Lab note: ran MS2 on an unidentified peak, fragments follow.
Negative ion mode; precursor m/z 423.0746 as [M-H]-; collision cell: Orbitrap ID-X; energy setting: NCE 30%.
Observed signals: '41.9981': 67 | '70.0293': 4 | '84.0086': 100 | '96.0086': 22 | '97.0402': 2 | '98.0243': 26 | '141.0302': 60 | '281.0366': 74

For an [M-H]- ion, the uncharged species has mass 423.0746 + 1.0073 = 424.0819 Da.
Accurate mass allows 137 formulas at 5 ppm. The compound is C18H15F3N4O3S (+0.4 ppm, 12 rings plus double bonds).
MS2 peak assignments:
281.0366 C13H8F3N2S-, loss of C5H6N2O3
98.0243 C4H4NO2-, loss of C14H10F3N3OS
96.0086 C4H2NO2-, loss of C14H12F3N3OS
84.0086 C3H2NO2-, loss of C15H12F3N3OS
70.0293 C3H4NO-, loss of C15H10F3N3O2S
41.9981 CNO-, loss of C17H14F3N3O2S; cyanate
Candidate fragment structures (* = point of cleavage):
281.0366 *c1cc2c(C)nn(-c3cccc(C(F)(F)F)c3)c2s1
98.0243 *CC1CNC(=O)O1
84.0086 *C1CNC(=O)O1
All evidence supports C18H15F3N4O3S with the connectivity Cc1nn(-c2cccc(C(F)(F)F)c2)c2sc(C(=O)NCC3CNC(=O)O3)cc12.
